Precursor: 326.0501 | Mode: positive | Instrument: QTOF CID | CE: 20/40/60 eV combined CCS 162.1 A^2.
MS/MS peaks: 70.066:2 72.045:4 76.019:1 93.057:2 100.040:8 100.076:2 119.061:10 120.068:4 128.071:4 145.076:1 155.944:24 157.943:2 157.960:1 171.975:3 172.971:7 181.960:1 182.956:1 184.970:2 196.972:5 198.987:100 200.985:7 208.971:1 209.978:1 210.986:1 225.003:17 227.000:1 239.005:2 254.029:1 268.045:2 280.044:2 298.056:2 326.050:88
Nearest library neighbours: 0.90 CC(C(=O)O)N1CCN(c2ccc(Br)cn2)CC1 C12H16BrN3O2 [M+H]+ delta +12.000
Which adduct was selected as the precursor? [M+H]+
Which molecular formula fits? C13H16BrN3O2
Structure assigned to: 3-[4-(5-bromopyridin-2-yl)piperazin-1-yl]oxolan-2-one
Candidate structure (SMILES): O=C1OCCC1N1CCN(c2ccc(Br)cn2)CC1
